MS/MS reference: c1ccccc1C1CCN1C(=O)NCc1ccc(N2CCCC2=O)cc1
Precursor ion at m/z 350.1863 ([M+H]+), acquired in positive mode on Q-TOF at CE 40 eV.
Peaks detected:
91.0544/2 (C7H7+)
106.0656/6 (C7H8N+)
115.0547/4 (C9H7+)
117.0703/15 (C9H9+)
131.0863/4 (C10H11+)
146.0971/3 (C10H12N+)
162.0921/21 (C10H12NO+)
174.0921/100 (C11H12NO+)
217.0979/42 (C12H13N2O2+)
Collision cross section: 190.1
